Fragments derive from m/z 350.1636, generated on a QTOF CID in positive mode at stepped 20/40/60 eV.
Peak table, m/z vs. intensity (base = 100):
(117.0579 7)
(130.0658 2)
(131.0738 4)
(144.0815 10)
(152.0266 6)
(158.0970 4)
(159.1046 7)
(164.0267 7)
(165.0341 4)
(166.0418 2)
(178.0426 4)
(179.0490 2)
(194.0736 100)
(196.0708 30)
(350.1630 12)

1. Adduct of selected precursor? [M+H]+
2. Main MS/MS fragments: 194.0736 C11H13ClN+, 164.0267 C9H7ClN+, 159.1046 C11H13N+, 158.0970 C11H12N+, 152.0266 C8H7ClN+, 144.0815 C10H10N+, 131.0738 C9H9N+, 117.0579 C8H7N+
3. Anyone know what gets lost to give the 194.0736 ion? C7H12N2O2
4. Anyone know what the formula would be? C18H24ClN3O2
5. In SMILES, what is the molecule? CC1(C)CN(CC(=O)NC2CCCCNC2=O)c2cccc(Cl)c21
